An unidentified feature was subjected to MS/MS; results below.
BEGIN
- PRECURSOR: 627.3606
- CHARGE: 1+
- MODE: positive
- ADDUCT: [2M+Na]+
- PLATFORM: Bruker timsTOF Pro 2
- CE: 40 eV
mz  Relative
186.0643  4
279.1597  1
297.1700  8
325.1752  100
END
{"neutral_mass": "302.1855", "formula": "C15H22N6O", "rdbe": "8", "groups": "amide; pyrrolidine; pyrazole", "smiles": "Cc1c(C(=O)N2CC(C)(C)CC2C)nnn1-c1ccn(C)n1"}
